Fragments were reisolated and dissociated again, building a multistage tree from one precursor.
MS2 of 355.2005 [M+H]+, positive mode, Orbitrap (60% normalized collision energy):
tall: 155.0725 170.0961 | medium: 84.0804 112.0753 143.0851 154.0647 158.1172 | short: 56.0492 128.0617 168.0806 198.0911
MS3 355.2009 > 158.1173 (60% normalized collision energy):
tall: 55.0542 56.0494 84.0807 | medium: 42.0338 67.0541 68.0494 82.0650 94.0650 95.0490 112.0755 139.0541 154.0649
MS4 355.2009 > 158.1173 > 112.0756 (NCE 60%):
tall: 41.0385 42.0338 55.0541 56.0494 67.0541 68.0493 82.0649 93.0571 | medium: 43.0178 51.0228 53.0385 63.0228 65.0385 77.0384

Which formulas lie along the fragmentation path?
C21H27N2O3+ -(C13H11NO)-> C8H16NO2+ -(C2H6O)-> C6H10NO+
1. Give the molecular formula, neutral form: C21H26N2O3
2. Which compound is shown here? ETHYL 1-{2-[1-(4-METHYLPHENYL)-1H-PYRROL-2-YL]ACETYL}PIPERIDINE-4-CARBOXYLATE
3. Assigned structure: CCOC(=O)C1CCN(C(=O)Cc2cccn2-c2ccc(C)cc2)CC1
